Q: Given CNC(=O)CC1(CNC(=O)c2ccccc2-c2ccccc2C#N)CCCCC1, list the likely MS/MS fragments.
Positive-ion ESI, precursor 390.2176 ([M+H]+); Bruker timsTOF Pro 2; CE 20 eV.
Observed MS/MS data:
#mass	norm. int.
206.0606	100
390.2187	34
359.1760	20
168.1387	7
167.1545	5
Ion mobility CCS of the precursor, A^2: 191.8
